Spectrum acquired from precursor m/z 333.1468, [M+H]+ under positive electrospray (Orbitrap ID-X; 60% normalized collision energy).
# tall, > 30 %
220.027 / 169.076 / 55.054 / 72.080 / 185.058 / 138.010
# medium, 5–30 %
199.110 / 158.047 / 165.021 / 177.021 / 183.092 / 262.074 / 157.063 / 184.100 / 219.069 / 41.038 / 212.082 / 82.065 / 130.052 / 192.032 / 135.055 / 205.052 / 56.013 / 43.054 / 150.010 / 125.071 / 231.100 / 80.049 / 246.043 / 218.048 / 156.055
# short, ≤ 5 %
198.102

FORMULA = C17H21ClN4O
SMILES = CC1CN(C(=O)Nc2cnn(-c3ccccc3Cl)c2C(C)C)C1
